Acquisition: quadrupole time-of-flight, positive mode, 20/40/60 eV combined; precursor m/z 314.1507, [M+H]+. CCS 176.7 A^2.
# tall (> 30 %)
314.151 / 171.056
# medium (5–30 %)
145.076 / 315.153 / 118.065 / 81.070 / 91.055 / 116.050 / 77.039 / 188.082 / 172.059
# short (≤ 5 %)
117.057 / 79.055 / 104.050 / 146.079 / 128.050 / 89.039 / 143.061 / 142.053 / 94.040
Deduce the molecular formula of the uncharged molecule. C17H19N3O3. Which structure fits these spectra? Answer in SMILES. O=C(NC1CCC(C(=O)O)CC1)c1ccnn1-c1ccccc1.
